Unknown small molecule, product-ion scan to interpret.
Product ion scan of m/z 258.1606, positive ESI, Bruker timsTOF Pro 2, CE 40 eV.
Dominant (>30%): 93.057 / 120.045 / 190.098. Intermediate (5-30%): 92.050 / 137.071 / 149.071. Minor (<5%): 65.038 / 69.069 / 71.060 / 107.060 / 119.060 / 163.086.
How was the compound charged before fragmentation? [M+H]+
State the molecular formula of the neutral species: C15H19N3O
Structural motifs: amide, nitrile, pyridine
What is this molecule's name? N-(2-cyanoethyl)-N-(1-cyclopropylethyl)-2-(pyridin-3-yl)acetamide
Propose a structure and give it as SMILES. CC(C1CC1)N(CCC#N)C(=O)Cc1cccnc1
